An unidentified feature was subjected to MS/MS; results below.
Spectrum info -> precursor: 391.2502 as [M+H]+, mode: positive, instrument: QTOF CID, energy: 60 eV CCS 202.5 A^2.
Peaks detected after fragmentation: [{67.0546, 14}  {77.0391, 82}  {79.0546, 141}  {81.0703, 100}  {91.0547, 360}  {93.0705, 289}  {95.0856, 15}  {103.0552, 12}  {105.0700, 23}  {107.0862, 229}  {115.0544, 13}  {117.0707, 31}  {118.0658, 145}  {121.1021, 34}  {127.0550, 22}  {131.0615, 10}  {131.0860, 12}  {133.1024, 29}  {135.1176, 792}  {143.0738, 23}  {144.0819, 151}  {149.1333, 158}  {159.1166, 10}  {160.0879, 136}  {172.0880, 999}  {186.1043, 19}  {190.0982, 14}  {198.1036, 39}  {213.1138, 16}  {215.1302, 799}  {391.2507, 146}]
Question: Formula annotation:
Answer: C24H30N4O
Question: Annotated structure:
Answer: O=C(CC1C2CC3CC(C2)CC1C3)N1CCn2c(Cc3ccccc3)nnc2C1
Question: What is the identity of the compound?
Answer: 2-(adamantan-2-yl)-1-{3-benzyl-5H,6H,7H,8H-[1,2,4]triazolo[4,3-a]pyrazin-7-yl}ethan-1-one
